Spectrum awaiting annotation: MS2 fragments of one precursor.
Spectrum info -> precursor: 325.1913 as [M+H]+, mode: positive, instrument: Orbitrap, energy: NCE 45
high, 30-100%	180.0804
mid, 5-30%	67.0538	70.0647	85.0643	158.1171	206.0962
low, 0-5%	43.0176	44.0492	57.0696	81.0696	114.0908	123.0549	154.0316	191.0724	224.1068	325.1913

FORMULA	C20H24N2O2
SMILES	C(C(O)CNCC1CCCO1)n1c2ccccc2c2ccccc21
